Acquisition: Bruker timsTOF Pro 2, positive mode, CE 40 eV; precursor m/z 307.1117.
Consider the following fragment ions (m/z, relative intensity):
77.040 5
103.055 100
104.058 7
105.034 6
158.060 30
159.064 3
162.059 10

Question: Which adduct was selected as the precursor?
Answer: [M+H]+
Question: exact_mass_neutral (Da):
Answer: 306.1038
Question: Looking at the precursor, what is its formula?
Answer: C15H19N2O3S+
Question: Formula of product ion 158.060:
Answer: C10H8NO+
Question: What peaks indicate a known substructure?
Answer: 77.040 = phenyl
Question: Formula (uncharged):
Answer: C15H18N2O3S
Question: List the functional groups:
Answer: sulfone, tertiary amine, benzene ring
Question: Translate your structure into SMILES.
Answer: CN(Cc1ncc(-c2ccccc2)o1)C1CCS(=O)(=O)C1
